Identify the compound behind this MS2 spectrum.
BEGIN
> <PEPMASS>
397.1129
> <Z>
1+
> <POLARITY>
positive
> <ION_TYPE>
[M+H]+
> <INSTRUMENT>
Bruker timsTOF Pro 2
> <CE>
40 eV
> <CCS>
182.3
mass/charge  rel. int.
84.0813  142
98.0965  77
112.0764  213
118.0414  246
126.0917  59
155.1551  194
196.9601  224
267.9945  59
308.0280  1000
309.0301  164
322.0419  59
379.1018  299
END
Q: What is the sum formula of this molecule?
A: C18H25BrN2O3
Q: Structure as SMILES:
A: CC1CN(C(=O)C2COc3ccc(Br)cc32)CCN1CC(C)(C)O
